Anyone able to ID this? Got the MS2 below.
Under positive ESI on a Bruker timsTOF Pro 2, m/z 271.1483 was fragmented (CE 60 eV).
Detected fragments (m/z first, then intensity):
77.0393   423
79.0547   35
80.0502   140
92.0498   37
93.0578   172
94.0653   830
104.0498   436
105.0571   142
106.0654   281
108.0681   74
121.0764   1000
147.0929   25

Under [M+H]+, neutral M equals 271.1483 - 1.0073 = 270.1410 Da.
16 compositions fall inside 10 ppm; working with C13H22N2O2S (+3.1 ppm; RDBE 4).
Consistent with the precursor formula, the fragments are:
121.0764 C7H9N2+, loss of C6H14O2S
106.0654 C7H8N+, loss of C6H15NO2S
105.0571 C7H7N+, loss of C6H16NO2S
104.0498 C7H6N+, loss of C6H17NO2S
77.0393 C6H5+, loss of C7H18N2O2S; phenyl
Fragment-to-structure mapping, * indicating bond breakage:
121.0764 *Nc1cccc(N*)c1C
So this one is N-{2-methyl-3-[(propan-2-yl)amino]phenyl}propane-1-sulfonamide, C13H22N2O2S, with SMILES CCCS(=O)(=O)Nc1cccc(NC(C)C)c1C.
